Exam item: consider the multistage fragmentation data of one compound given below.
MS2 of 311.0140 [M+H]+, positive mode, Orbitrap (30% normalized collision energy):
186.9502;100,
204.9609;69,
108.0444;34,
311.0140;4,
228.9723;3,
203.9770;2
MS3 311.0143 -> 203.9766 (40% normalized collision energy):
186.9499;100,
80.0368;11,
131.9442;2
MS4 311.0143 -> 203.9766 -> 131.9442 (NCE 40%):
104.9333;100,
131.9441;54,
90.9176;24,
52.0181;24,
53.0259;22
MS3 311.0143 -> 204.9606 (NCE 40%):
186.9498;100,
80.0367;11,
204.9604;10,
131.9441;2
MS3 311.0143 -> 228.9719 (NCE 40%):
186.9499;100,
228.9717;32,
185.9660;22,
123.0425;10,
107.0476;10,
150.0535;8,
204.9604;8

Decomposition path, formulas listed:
C11H12BrN4O2+ -(C6H5NO)-> C5H7BrN3O+
C11H12BrN4O2+ -(C5H6O)-> C6H6BrN4O+
Q: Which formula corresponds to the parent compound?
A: C11H11BrN4O2
Q: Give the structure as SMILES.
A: Cc1ccc(C=NNC(=O)c2c(Br)cnn2C)o1
